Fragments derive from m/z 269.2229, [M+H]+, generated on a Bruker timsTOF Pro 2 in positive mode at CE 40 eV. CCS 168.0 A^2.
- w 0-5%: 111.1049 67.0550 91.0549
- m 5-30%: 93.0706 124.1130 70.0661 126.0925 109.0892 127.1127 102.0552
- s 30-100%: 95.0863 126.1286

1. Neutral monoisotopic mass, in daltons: 268.2151
2. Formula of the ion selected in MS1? C15H29N2O2+
3. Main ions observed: 127.1127 C8H15O+; 126.1286 C8H16N+; 126.0925 C7H12NO+; 124.1130 C8H14N+; 109.0892 C7H11N+; 95.0863 C7H11+; 93.0706 C7H9+; 70.0661 C4H8N+
4. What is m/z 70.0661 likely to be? C4H8N+
5. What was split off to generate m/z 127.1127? C7H14N2O
6. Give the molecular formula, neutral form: C15H28N2O2
7. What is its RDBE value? 3
8. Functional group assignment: amide, methoxy, primary amine
9. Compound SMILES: COC1(C)CC(N(C)C(=O)CC2(N)CCC2)C1(C)C
